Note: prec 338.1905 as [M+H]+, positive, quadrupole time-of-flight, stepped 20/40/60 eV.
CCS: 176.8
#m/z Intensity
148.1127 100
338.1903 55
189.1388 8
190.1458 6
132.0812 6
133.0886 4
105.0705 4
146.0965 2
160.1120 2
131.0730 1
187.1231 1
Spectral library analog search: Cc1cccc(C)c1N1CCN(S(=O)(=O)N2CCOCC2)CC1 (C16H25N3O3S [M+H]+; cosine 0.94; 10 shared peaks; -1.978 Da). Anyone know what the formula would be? C17H27N3O2S. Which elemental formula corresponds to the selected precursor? C17H28N3O2S+. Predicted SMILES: C1CN(S(=O)(=O)N2CCCCC2)CCN1c1c(C)cccc1C.
